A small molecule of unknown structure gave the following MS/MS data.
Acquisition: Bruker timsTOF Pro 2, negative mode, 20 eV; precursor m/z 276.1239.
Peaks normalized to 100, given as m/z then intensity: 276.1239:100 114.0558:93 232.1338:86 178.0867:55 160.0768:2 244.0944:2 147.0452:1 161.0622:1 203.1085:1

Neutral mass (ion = [M-H]-): 276.1239 + 1.0073 = 277.1312 Da.
16 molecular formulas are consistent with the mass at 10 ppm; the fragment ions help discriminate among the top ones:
C15H19NO4 -0.8 ppm, 99%
C10H20ClN5O2 +2.3 ppm, 74%
C9H20N5O3P +2.9 ppm, 98%
C8H19N7O2S -3.3 ppm, 98%
C12H20FNO5 -5.0 ppm, 75%
Looks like C15H19NO4 is the answer: fragments fit, -0.8 ppm, RDBE 7.
Peak-by-peak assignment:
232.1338 C14H18NO2-, loss of carbon dioxide (CO2)
178.0867 C10H12NO2-, loss of C5H6O2
114.0558 C5H8NO2-, loss of C10H10O2
Which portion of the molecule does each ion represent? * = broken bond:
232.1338 *C1CCN(C(=O)CCc2cccc(OC)c2)C1
178.0867 *N(*)C(=O)CCc1cccc(OC)c1
114.0558 *N1CCC(C(=O)O)C1
Everything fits COc1cccc(CCC(=O)N2CCC(C(=O)O)C2)c1, a C15H19NO4 molecule.
